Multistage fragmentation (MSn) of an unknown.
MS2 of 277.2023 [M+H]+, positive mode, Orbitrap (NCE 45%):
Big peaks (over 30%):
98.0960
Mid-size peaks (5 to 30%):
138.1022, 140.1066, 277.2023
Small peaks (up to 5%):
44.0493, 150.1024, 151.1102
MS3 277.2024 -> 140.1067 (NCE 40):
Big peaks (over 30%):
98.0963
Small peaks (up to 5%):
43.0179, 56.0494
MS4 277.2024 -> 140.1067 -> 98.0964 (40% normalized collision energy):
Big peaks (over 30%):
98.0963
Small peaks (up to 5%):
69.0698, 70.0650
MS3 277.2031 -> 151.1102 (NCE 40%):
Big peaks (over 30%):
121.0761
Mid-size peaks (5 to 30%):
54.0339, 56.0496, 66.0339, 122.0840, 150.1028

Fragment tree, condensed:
C15H25N4O+ -(C7H11N3)-> C8H14NO+ -(C2H2O)-> C6H12N+
C15H25N4O+ -(C7H12NO)-> C8H13N3+
FORMULA	C15H24N4O
NAME	1-(4-{[(2-ethyl-6-methylpyrimidin-4-yl)amino]methyl}piperidin-1-yl)ethan-1-one
SMILES	CCc1nc(C)cc(NCC2CCN(C(C)=O)CC2)n1
